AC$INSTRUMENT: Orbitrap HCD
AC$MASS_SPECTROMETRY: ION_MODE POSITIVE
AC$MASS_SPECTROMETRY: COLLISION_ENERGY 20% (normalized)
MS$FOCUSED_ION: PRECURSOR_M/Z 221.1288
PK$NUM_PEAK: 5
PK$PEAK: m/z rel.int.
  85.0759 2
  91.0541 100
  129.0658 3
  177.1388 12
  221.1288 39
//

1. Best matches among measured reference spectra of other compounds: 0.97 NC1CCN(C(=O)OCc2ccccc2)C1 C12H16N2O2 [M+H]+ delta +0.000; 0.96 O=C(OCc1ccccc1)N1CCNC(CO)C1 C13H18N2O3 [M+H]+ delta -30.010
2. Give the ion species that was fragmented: [M+H]+
3. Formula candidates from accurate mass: C12H16N2O2 (+1.6 ppm), C9H17FN2O3 (-3.6 ppm)
4. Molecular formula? C12H16N2O2
5. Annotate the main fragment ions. 177.1388 C11H17N2+; 91.0541 C7H7+
6. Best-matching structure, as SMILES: O=C(NC1CCNC1)OCc1ccccc1
7. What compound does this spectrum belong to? (S)-3-N-Cbz-aminopyrrolidine
